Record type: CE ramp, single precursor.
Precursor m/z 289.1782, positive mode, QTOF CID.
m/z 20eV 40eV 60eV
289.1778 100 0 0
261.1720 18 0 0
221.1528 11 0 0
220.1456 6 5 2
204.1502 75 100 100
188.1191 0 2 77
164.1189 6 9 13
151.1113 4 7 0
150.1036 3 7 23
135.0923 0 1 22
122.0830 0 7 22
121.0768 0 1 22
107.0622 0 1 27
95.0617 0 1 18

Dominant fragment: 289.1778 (C14H21N6O+) at low energy, 204.1502 (C12H18N3+) at high energy.
{"adduct": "[M+H]+", "fragments": "204.1502 C12H18N3+; 188.1191 C11H14N3+; 164.1189 C9H14N3+; 150.1036 C8H12N3+; 135.0923 C8H11N2+; 122.0830 C7H10N2+; 121.0768 C7H9N2+; 107.0622 C6H7N2+", "formula": "C14H20N6O", "name": "1-[2-(propan-2-yl)pyrimidin-4-yl]-3-[(1H-1,2,3-triazol-1-yl)methyl]pyrrolidin-3-ol", "smiles": "c1(C(C)C)nccc(N2CCC(O)(Cn3ccnn3)C2)n1"}
